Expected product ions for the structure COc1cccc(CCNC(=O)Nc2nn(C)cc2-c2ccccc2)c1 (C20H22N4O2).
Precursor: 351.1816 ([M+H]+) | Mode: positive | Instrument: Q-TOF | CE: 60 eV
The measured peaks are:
77.0388 51.5 <C6H5+>, 79.0544 57.4 <C6H7+>, 103.0549 65.1 <C8H7+>, 105.0704 100.0 <C8H9+>, 117.0578 23.8 <C8H7N+>, 120.0576 27.3, 130.0656 30.8 <C9H8N+>, 135.0812 50.6 <C9H11O+>
Ion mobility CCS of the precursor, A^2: 181.1
